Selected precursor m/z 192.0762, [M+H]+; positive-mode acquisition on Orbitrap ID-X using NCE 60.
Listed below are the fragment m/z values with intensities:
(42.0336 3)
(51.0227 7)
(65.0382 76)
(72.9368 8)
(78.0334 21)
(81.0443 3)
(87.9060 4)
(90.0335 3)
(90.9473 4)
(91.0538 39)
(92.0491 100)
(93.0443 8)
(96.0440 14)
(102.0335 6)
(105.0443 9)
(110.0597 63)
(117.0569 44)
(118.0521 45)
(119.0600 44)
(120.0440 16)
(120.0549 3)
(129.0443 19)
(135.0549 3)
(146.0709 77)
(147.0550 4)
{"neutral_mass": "191.0695", "precursor_ion": "C9H10N3O2+", "fragments": "146.0709 C8H8N3+; 129.0443 C8H5N2+; 120.0549 C6H6N3+", "neutral_losses": "CH2O2 (formic acid (or H2O + CO)) to 146.0709", "formula": "C9H9N3O2", "rdbe": "7", "groups": "carboxylic acid, pyridine, pyrazole", "smiles": "Cc1nn(CC(=O)O)c2ncccc12"}
